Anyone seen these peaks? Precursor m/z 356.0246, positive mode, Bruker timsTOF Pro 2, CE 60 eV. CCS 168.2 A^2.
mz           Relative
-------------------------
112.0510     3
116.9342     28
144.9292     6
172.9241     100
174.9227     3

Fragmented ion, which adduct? [M+H]+. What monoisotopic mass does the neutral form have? 355.0168. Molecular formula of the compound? C13H14BrN3O4. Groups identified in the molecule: amide, morpholine, furan, aryl bromide. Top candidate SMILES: Cc1nnc(C2CN(C(=O)c3ccc(Br)o3)CC(C)O2)o1.
